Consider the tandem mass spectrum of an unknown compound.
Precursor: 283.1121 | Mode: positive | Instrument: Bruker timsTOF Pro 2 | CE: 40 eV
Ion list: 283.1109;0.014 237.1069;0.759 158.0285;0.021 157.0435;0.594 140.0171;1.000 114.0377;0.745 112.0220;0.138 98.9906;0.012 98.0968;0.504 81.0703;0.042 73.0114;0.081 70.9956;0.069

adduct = [M+H]+
formula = C13H18N2O3S
smiles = OC(=O)C1(NC(=O)c2sc(C)nc2C)CCCCC1
